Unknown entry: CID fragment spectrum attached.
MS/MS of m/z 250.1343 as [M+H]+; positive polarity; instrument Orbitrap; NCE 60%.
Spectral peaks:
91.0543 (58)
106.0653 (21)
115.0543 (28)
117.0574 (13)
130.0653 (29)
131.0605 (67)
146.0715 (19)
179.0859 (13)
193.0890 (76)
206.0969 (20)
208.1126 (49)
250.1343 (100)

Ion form [M+H]+; neutral M computed as 250.1343 - 1.0073 = 249.1270.
Formula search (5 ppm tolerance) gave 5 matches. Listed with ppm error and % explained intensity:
C16H15N3 +1.7 ppm, 100%
C8H16F5N3 +2.3 ppm, 5%
C13H16FN3O -2.9 ppm, 63%
C6H13F2N9 +3.3 ppm, 82%
C8H19N5O2S +4.3 ppm, 0%
C16H15N3 (+1.7 ppm, RDBE 11) gives the best fit to the product ions.
Assigned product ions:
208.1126 C15H14N+, loss of CH2N2
193.0890 C14H11N+, loss of C2H5N2
131.0605 C8H7N2+, loss of C8H9N
130.0653 C9H8N+, loss of C7H8N2
91.0543 C7H7+, loss of C9H9N3; benzyl/tropylium
Any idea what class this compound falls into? Dibenzazepines
Top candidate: epinastine, C16H15N3, SMILES NC1=NCC2c3ccccc3Cc3ccccc3N12
